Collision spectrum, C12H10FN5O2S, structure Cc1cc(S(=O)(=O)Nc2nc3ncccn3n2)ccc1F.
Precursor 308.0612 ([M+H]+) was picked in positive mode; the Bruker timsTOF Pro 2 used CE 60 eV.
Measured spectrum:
80.037 (100), 83.030 (136), 95.048 (183), 97.045 (75), 109.045 (264), 135.054 (999), 200.062 (117), 201.069 (82)
CCS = 166.1
